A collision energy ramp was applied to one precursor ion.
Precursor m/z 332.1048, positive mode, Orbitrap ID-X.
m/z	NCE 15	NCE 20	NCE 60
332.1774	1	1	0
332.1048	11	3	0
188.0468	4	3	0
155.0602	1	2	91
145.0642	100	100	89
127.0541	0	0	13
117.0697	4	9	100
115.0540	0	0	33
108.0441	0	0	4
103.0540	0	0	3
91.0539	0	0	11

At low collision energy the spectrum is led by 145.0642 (C10H9O+); at high energy, 117.0697 (C9H9+) takes over.
1. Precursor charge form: [M+H]+
2. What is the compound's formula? C18H18ClNO3
3. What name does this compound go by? N-(4-chloro-2,5-dimethoxyphenyl)-2-phenylcyclopropanecarboxamide
4. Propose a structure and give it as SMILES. COc1cc(NC(=O)C2CC2c2ccccc2)c(OC)cc1Cl
